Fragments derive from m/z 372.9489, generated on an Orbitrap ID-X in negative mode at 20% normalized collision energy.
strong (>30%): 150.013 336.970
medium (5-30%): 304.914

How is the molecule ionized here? [M+Cl]-
Elemental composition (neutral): C13H8Cl2N4OS
Compound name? BTdCPU
Tentative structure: O=C(Nc1ccc(Cl)c(Cl)c1)Nc1ccc2nnsc2c1
